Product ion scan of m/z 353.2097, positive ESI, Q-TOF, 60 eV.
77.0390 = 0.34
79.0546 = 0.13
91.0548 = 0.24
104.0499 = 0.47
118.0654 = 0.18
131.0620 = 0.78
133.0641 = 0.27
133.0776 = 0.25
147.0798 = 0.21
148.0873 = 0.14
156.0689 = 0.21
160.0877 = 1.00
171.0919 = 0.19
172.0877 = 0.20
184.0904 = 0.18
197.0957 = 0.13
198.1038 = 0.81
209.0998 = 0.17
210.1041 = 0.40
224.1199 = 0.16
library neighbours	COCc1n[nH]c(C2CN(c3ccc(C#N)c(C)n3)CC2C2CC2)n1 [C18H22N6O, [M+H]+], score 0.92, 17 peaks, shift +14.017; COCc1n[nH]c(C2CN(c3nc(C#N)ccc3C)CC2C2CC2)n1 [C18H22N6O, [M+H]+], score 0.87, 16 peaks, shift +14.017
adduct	[M+H]+
formula	C19H24N6O
smiles	COCc1n[nH]c(C2CN(c3nc(C)cc(C)c3C#N)CC2C2CC2)n1
